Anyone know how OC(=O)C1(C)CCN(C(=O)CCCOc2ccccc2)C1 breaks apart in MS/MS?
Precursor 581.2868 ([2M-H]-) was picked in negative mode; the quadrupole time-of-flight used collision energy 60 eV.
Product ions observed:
{(128.0715 100);(93.0334 73);(196.0975 50);(290.1403 15);(260.1278 2)}
